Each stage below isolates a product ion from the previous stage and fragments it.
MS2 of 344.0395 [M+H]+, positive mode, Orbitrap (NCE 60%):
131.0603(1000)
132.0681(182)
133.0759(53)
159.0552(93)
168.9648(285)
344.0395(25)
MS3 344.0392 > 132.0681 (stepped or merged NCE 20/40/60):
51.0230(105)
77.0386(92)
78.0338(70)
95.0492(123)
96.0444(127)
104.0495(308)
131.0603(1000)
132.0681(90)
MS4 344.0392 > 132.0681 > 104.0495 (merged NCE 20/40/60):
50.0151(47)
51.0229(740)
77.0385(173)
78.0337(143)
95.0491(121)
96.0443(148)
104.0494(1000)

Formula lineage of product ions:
C16H15BrN3O+ -(C8H7BrNO)-> C8H8N2+ -(CH2N)-> C7H6N+
Suggest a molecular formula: C16H14BrN3O. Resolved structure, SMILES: Brc1cccc(CNC(=O)Cc2c[nH]c3ncccc23)c1. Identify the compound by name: N-[(3-BROMOPHENYL)METHYL]-2-{1H-PYRROLO[2,3-B]PYRIDIN-3-YL}ACETAMIDE.
